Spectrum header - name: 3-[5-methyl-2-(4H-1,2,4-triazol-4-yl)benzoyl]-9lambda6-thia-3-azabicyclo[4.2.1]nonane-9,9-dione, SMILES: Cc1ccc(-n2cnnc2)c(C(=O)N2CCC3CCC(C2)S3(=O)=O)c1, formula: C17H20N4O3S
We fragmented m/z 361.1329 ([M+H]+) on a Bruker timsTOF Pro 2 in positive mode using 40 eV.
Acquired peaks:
159.056 [16] 176.074 [5][C7H14NO2S+] 186.067 [100][C10H8N3O+] 361.134 [20][C17H21N4O3S+]
Ion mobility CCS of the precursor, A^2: 180.5
